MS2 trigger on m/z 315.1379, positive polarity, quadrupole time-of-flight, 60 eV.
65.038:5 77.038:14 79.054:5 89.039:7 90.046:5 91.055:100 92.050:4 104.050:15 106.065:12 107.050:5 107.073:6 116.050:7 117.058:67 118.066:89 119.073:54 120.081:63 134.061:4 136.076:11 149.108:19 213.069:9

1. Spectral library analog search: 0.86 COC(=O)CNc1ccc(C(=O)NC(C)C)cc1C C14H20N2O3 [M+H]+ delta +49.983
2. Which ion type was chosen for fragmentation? [M+H]+
3. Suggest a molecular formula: C14H22N2O4S
4. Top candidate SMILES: COC(=O)CNc1cc(S(=O)(=O)N(C)C(C)C)ccc1C
